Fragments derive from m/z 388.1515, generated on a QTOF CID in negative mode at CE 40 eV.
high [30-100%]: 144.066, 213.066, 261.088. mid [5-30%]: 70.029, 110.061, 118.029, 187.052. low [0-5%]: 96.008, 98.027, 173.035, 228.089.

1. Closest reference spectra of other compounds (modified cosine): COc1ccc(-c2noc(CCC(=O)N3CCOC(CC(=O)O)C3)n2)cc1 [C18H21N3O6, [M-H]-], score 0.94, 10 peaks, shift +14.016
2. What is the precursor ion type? [M-H]-
3. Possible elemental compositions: C19H23N3O6 (+0.2 ppm), C22H28ClNOS (+2.0 ppm), C13H21F2N9OS (+7.7 ppm); 101 CHNOPSFCl formulas within 10 ppm
4. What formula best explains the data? C19H23N3O6
5. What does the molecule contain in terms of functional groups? carboxylic acid; amide; benzene ring; morpholine
6. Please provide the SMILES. CCOc1ccc(-c2noc(CCC(=O)N3CCOC(CC(=O)O)C3)n2)cc1
